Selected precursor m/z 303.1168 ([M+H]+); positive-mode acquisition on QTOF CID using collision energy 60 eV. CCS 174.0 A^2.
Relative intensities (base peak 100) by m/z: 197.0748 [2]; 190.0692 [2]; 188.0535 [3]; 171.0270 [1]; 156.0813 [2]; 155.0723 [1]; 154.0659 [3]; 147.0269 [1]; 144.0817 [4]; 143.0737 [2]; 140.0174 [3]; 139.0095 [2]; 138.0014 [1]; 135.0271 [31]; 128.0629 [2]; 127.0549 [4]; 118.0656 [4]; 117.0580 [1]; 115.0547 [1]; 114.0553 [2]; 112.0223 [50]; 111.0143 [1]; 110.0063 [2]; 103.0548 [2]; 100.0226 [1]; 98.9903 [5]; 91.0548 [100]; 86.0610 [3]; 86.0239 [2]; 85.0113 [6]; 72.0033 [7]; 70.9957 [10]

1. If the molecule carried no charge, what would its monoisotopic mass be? 302.1089
2. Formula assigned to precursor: C16H19N2O2S+
3. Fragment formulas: 112.0223 C5H6NS+; 91.0548 C7H7+
4. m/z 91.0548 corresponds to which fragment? C7H7+
5. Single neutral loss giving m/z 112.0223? C11H13NO2
6. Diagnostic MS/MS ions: 91.0548 = benzyl/tropylium
7. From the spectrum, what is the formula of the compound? C16H18N2O2S
8. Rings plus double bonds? 9
9. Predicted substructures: amide, alcohol, benzene ring, pyrrolidine, thiazole
10. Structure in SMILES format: C1(O)CCN(C(=O)c2sc(Cc3ccccc3)nc2C)C1
11. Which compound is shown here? (3S)-1-(2-benzyl-4-methyl-1,3-thiazole-5-carbonyl)pyrrolidin-3-ol
